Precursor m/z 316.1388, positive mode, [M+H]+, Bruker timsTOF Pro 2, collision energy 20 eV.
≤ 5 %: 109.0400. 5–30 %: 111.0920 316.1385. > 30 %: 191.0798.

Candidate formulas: C13H16F3N5O (+2.6 ppm), C15H22FNO3S (+3.4 ppm), C12H26FNO3S2 (-7.3 ppm), C8H19F2N7O2S (+8.3 ppm); 35 CHNOPSFCl formulas within 10 ppm
Give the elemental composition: C13H16F3N5O
Write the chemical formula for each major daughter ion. 191.0798 C8H10F3N2+, 111.0920 C6H11N2+
Write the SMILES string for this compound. Cc1cc(C(=O)NC(c2c(C)nn(C)c2C)C(F)(F)F)[nH]n1
Exam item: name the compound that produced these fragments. 3-methyl-N-[2,2,2-trifluoro-1-(1,3,5-trimethyl-1H-pyrazol-4-yl)ethyl]-1H-pyrazole-5-carboxamide
